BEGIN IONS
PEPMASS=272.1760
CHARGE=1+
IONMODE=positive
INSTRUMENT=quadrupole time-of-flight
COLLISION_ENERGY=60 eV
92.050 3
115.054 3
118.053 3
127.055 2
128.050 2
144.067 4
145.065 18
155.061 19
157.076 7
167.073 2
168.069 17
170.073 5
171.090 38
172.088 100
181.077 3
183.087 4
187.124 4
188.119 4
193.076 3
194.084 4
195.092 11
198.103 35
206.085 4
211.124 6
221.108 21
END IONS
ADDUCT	[M+H]+
PRECURSOR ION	C16H22N3O+
FORMULA	C16H21N3O
RDBE	8
SMILES	CC(C)c1ccc2ncnc(NC3CC(C)(O)C3)c2c1
NAME	(1s,3r)-1-methyl-3-{[6-(propan-2-yl)quinazolin-4-yl]amino}cyclobutan-1-ol
